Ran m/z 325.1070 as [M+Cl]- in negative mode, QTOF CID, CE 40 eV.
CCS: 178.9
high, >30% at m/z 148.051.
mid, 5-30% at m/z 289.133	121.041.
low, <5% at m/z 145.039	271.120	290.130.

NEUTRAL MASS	290.1379
FORMULA	C14H18N4O3
FRAGMENTS	289.133 C14H17N4O3-, 271.120 C14H15N4O2-, 148.051 C7H6N3O-
GROUPS	amide, alcohol, tertiary amine, benzene ring, pyrrolidine, imidazole
SMILES	O=C(CN1CCCC1CO)Nc1ccc2[nH]c(=O)[nH]c2c1
